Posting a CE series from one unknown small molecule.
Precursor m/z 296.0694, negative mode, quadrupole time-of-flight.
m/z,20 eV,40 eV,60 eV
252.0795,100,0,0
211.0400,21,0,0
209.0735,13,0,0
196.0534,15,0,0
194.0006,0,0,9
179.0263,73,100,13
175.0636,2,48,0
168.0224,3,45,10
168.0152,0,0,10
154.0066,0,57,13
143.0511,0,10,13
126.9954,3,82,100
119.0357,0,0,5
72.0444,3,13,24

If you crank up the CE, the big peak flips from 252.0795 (C13H15ClNO2-) to 126.9954 (C6H4ClO-).
{"adduct": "[M-H]-", "fragments": "252.0795 C13H15ClNO2-, 196.0534 C10H11ClNO-, 179.0263 C10H8ClO-, 175.0636 C10H9NO2-, 168.0224 C8H7ClNO-, 154.0066 C7H5ClNO-, 143.0511 C10H7O-, 126.9954 C6H4ClO-", "formula": "C14H16ClNO4", "smiles": "CC(C(=O)O)C(=O)NC1CCCOc2cc(Cl)ccc21", "name": "2-[(8-chloro-2,3,4,5-tetrahydro-1-benzoxepin-5-yl)carbamoyl]-2-methylacetic acid"}
